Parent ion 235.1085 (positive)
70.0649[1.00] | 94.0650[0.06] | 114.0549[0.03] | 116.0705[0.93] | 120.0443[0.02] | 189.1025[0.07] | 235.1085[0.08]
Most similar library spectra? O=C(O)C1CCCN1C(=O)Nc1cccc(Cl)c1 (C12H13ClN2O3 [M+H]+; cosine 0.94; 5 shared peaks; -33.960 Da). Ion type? [M+H]+. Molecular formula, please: C12H14N2O3. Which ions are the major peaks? 189.1025 C11H13N2O+, 116.0705 C5H10NO2+, 94.0650 C6H8N+, 70.0649 C4H8N+. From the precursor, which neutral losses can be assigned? CH2O2 (formic acid (or H2O + CO)) to 189.1025. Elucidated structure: N1(C(=O)Nc2ccccc2)CCCC1C(=O)O. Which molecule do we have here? 1-(Phenylcarbamoyl)proline. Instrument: Orbitrap ID-X. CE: NCE 20.
